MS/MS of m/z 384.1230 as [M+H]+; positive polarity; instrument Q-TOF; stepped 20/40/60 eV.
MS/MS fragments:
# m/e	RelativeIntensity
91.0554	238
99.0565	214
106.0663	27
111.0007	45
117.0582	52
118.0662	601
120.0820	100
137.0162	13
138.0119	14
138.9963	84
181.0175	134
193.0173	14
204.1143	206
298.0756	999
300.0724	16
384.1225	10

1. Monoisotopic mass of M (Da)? 383.1149
2. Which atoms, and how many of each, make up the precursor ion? C19H19ClN5O2+
3. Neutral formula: C19H18ClN5O2
4. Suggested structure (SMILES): O=C1NCCN1Cc1ccccc1NCc1nnc(-c2cccc(Cl)c2)o1
5. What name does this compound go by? 1-{[2-({[5-(3-chlorophenyl)-1,3,4-oxadiazol-2-yl]methyl}amino)phenyl]methyl}imidazolidin-2-one
